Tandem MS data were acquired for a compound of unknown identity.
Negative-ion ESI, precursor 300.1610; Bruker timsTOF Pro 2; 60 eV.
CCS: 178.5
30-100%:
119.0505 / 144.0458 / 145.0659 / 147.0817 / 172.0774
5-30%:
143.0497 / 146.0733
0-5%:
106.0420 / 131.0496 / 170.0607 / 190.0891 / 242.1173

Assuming [M-H]-, subtracting the adduct gives 300.1610 + 1.0073 = 301.1683 Da for the neutral.
Considering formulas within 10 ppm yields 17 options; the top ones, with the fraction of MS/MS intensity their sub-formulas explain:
C18H23NO3 +1.6 ppm, 100%
C16H20FN5 -6.6 ppm, 82%
C11H20FN7O2 +6.7 ppm, 87%
Top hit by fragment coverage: C18H23NO3 [+1.6 ppm, RDBE 8]
Fragment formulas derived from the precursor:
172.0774 C11H10NO-, loss of C7H12O2
147.0817 C10H11O-, loss of C8H11NO2
145.0659 C10H9O-, loss of C8H13NO2
144.0458 C9H6NO-, loss of C9H16O2
119.0505 C8H7O-, loss of C10H15NO2
Cleaved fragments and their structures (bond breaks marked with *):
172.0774 *NC(=O)c1ccc2c(c1*)CCCC2
147.0817 *c1ccc2c(c1O)CCCC2
145.0659 *c1ccc2c(c1O)CCCC2
Structure: O=C(NC1CC12CCOCC2)c1ccc2c(c1O)CCCC2 (C18H23NO3).
